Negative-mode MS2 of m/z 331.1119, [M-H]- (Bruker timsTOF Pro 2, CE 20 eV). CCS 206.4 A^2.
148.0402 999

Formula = C17H20N2O3S
Precursor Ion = C17H19N2O3S-
Smiles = Cc1nc(C2CCCOC2)sc1C(=O)NCc1cccc(O)c1
